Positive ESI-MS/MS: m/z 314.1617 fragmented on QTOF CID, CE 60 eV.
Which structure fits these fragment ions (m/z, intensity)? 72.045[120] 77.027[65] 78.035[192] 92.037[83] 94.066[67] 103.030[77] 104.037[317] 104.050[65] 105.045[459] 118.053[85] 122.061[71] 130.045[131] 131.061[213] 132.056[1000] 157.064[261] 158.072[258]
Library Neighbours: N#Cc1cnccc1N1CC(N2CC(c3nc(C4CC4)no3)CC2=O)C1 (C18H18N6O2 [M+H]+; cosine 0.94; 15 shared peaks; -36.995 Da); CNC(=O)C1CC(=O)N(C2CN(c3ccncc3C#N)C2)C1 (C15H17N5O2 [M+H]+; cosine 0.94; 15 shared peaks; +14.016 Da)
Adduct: [M+H]+
Candidate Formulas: C16H19N5O2 (+1.8 ppm), C16H27NOS2 (+3.2 ppm), C14H24N3O3P (-3.5 ppm), C11H20ClN9 (+4.5 ppm); 28 CHNOPSFCl formulas within 10 ppm
Formula: C16H19N5O2
Fragments: 132.056 C7H6N3+; 105.045 C6H5N2+; 104.037 C6H4N2+
Smiles: CN(C)C(=O)C1CC(=O)N(C2CN(c3ccncc3C#N)C2)C1
